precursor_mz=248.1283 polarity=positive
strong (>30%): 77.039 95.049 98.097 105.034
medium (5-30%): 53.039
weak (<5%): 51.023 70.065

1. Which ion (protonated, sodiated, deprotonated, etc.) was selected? [M+H]+
2. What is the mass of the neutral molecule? 247.1208
3. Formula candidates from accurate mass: C14H17NO3 (+0.7 ppm), C12H19F2NS (+1.6 ppm), C11H18FNO4 (-3.9 ppm), C8H18N5O2P (+4.9 ppm); 6 CHNOPSFCl formulas within 5 ppm
4. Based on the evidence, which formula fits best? C14H17NO3
5. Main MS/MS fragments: 105.034 C7H5O+, 98.097 C6H12N+, 95.049 C6H7O+, 77.039 C6H5+, 53.039 C4H5+
6. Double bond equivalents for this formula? 7
7. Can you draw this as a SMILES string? CC1(C(=O)O)CCCCN1C(=O)c1ccccc1
8. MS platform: Orbitrap ID-X
9. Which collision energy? 60% (normalized)
